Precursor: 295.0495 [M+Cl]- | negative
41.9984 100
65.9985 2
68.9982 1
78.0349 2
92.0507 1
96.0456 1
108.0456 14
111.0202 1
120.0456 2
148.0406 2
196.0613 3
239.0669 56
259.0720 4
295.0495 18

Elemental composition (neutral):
C10H13FN2O5
Which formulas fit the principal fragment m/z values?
259.0720 C10H12FN2O5-, 239.0669 C10H11N2O5-, 196.0613 C9H10NO4-, 41.9984 CNO-
Which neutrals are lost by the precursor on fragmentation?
ClH (hydrogen chloride) to 259.0720
Are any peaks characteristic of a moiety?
41.9984 = cyanate
Top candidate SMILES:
CC1(F)C(O)C(CO)OC1n1ccc(=O)[nH]c1=O
Instrument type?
Orbitrap ID-X, MSn scans merged into one pseudo-MS2
Energy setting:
stepped or merged NCE 15/20/40/60
